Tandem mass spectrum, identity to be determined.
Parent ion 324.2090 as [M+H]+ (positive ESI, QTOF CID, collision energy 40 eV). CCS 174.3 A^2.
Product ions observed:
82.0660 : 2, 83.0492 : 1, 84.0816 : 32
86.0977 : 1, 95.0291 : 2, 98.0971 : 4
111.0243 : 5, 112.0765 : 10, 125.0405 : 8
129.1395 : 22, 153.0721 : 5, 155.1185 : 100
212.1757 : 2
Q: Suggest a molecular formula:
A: C17H26FN3O2
Q: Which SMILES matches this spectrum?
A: CC(COc1ccc(F)cc1)NC(=O)N1CCC(CN(C)C)C1
